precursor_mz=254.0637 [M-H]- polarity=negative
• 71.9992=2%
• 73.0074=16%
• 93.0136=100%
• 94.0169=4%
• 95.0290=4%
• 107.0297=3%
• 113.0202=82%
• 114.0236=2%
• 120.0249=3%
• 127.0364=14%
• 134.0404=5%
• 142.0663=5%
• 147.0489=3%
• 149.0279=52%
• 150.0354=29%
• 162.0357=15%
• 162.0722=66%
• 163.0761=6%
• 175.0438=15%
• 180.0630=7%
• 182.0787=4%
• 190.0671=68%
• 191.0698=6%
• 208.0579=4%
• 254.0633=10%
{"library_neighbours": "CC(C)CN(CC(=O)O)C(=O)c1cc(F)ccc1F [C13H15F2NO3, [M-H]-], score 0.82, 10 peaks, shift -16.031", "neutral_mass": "255.0707", "formula": "C12H11F2NO3", "smiles": "O=C(O)CN(C(=O)c1cc(F)ccc1F)C1CC1", "instrument": "Bruker timsTOF Pro 2", "collision_energy": "stepped 20/40/60 eV", "ccs": "154.2"}
